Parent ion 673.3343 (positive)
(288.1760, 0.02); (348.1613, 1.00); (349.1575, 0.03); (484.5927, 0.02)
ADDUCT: [2M+Na]+
NEUTRAL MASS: 325.1712
FORMULA: C17H27NO3S
FRAGMENTS: 348.1613 C17H27NNaO3S+
SMILES: CCS(=O)(=O)c1ccccc1NC1CCC(OC(C)C)CC1
INSTRUMENT: Bruker timsTOF Pro 2
COLLISION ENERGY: 40 eV
CCS: 239.9
